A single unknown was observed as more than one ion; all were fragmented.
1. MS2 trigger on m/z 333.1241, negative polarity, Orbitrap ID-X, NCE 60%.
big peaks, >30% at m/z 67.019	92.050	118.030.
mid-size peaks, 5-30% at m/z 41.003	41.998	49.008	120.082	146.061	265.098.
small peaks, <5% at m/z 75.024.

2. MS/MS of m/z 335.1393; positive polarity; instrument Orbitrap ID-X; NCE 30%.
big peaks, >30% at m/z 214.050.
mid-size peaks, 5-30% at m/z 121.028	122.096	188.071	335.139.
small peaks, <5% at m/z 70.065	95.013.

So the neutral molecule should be 334.1314 from 333.1241 as [M-H]-, 334.1320 from 335.1393 as [M+H]+.
1. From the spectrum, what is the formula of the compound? C20H18N2O3
2. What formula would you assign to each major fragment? from the [M+H]+ precursor, 214.050 C12H8NO3+; 188.071 C11H10NO2+; 122.096 C8H12N+
3. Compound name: N-{4-[(3,5-dimethylanilino)carbonyl]phenyl}-2-furamide
4. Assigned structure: Cc1cc(C)cc(NC(=O)c2ccc(NC(=O)c3ccco3)cc2)c1
